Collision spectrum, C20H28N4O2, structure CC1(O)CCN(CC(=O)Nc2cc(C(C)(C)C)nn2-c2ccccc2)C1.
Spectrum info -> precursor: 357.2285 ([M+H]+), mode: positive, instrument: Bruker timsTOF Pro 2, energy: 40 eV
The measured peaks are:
BIG PEAKS: [84.0815 [C5H10N+] 96.0815 [C6H10N+] 114.0921 [C6H12NO+]]
MID-SIZE PEAKS: [124.0766 [C7H10NO+] 216.1505 [C13H18N3+]]
SMALL PEAKS: [228.1499 [C14H18N3+] 242.1297 [C14H16N3O+] 339.2182 [C20H27N4O+]]
Ion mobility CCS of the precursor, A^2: 192.6
